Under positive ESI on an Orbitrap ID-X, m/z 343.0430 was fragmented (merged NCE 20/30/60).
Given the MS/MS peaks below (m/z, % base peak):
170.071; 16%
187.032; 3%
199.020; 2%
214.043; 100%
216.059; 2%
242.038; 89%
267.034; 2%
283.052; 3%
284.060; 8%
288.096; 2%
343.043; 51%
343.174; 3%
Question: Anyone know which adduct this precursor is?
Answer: [M+H-2H2O]+
Question: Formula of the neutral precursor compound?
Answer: C17H19BrN2O3
Question: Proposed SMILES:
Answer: C1Oc2cc(Br)c(C=NNC(=O)C3C4CCCCC43C)cc2O1
